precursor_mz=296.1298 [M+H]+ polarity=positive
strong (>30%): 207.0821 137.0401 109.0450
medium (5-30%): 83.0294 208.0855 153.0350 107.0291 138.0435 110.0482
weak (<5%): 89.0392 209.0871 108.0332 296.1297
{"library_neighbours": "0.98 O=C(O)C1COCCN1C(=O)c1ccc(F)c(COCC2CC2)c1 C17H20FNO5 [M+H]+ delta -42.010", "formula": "C15H18FNO4", "precursor_ion": "C15H19FNO4+", "diagnostic_ions": "109.0450 = fluorobenzyl", "smiles": "CN(CC(=O)O)C(=O)c1ccc(F)c(COCC2CC2)c1", "instrument": "Bruker timsTOF Pro 2", "collision_energy": "stepped 20/40/60 eV", "ccs": "171.5"}
